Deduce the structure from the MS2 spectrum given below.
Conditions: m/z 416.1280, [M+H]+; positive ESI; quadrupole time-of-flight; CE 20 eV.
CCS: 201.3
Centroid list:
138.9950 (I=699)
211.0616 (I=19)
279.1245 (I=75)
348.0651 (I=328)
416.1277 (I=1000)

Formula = C23H18ClN5O
Smiles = N#Cc1c(NC(=O)c2ccccc2Cl)n(CC2CCC2)c2nc3ccccc3nc12
Name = 2-chloro-N-[3-cyano-1-(cyclobutylmethyl)-1H-pyrrolo[2,3-b]quinoxalin-2-yl]benzamide
